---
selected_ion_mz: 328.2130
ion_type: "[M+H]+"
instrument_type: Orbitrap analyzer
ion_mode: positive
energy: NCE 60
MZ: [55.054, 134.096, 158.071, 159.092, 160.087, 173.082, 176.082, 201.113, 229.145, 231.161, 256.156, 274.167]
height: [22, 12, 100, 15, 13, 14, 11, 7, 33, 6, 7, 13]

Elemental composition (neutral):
C18H25N5O
Annotation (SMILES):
CCN(CC)c1nc(C(=O)NCC2CC2)nc2nc(C)cc(C)c12
Record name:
N-(CYCLOPROPYLMETHYL)-4-(DIETHYLAMINO)-5,7-DIMETHYLPYRIDO[2,3-D]PYRIMIDINE-2-CARBOXAMIDE
